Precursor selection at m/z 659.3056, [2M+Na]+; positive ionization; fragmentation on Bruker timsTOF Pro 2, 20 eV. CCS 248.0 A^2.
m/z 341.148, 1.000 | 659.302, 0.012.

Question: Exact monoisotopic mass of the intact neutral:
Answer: 318.1580
Question: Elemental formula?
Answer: C17H22N2O4
Question: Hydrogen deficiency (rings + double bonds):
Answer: 8
